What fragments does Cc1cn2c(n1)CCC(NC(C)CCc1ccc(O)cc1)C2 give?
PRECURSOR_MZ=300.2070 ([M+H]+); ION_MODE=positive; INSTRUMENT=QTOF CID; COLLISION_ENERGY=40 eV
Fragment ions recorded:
high, over 30%: [107.0493 [C7H7O+], 109.0763 [C6H9N2+], 135.0921 [C8H11N2+]]
mid, 5 to 30%: [84.0807 [C5H10N+], 95.0606 [C5H7N2+], 97.0761 [C5H9N2+], 120.0685 [C7H8N2+], 133.0764 [C8H9N2+], 137.1077 [C8H13N2+], 204.1392 [C13H18NO+], 300.2078 [C18H26N3O+]]
low, up to 5%: [77.0389 [C6H5+], 83.0603 [C4H7N2+], 123.0921 [C7H11N2+], 152.1188 [C8H14N3+]]
Collision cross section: 166.6
